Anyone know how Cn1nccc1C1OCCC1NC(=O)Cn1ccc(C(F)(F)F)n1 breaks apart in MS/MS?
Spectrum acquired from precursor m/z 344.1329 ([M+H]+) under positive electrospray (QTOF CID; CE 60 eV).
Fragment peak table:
160.0880; I=9
149.0326; I=100
147.0798; I=10
145.0765; I=23
133.0765; I=32
129.0267; I=14
123.0923; I=8
121.0764; I=15
119.0599; I=9
118.0535; I=16
109.0768; I=20
106.0658; I=11
102.0152; I=9
101.0202; I=37
99.0354; I=22
95.0609; I=60
94.0655; I=12
83.0618; I=12
80.0503; I=17
79.0297; I=8
